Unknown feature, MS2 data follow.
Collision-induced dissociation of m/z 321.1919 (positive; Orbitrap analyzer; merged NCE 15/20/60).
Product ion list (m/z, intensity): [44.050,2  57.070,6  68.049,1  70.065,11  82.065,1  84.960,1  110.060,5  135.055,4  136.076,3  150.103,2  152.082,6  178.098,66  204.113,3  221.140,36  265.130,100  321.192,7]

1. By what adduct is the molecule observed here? [M+H]+
2. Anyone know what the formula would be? C16H24N4O3
3. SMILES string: O=c1cc(C2CC2)nc(N2CCN(C(=O)OC(C)(C)C)CC2)[nH]1
4. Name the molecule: tert-butyl 4-(4-cyclopropyl-6-oxo-1,6-dihydropyrimidin-2-yl)piperazine-1-carboxylate
